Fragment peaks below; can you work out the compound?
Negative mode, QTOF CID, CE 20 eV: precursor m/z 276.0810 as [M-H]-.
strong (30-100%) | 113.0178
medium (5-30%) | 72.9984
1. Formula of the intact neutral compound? C13H15N3O2S
2. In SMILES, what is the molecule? Cc1nnc(CN(C)C(C(=O)O)c2ccccc2)s1
